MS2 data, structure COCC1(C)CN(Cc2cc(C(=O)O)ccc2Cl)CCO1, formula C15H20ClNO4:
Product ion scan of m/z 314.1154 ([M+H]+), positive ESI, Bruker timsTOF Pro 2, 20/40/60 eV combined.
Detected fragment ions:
strong (>30%): 169.0058 [C8H6ClO2+] 242.0584 [C11H13ClNO3+] 314.1161 [C15H21ClNO4+]
medium (5-30%): 77.0397 [C6H5+] 141.0108 [C7H6ClO+]
weak (<5%): 113.0160 [C6H6Cl+] 123.0003 [C7H4Cl+] 125.0163 [C7H6Cl+] 212.0482 [C10H11ClNO2+] 282.0899 [C14H17ClNO3+]
CCS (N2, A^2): 168.0
